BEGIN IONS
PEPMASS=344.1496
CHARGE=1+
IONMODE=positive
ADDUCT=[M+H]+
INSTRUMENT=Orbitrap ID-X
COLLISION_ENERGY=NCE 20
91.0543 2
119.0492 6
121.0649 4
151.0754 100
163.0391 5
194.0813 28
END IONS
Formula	C19H21NO5
Fragments	194.0813 C10H12NO3+; 151.0754 C9H11O2+; 119.0492 C8H7O+
Diagnostic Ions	91.0543 = benzyl/tropylium
Groups	carboxylic acid; amide; alcohol; methoxy; benzene ring
Smiles	COc1ccc(C(CO)N(C)C(=O)c2cc(C(=O)O)ccc2C)cc1
